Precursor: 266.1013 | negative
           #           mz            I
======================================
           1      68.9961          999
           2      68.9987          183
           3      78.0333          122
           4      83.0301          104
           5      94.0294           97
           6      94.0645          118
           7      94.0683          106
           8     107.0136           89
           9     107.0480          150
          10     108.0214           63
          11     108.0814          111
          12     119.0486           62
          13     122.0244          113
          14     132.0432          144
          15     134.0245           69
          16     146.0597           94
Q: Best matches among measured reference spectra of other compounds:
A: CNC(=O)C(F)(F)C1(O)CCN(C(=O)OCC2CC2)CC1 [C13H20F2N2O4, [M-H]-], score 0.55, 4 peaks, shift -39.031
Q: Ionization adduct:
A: [M-H]-
Q: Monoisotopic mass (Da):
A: 267.1082
Q: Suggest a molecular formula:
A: C11H16F3NO3
Q: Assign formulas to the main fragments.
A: 122.0244 C6H4NO2-, 94.0645 C6H8N-, 78.0333 C5H4N-, 68.9987 C3HO2-, 68.9961 CF3-
Q: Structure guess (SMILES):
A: CCCCN(CC(F)(F)F)C(=O)C1CC1C(=O)O
Q: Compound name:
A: 2-[butyl(2,2,2-trifluoroethyl)carbamoyl]cyclopropane-1-carboxylic acid
Q: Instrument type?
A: Bruker timsTOF Pro 2
Q: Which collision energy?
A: 60 eV
Q: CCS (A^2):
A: 154.1
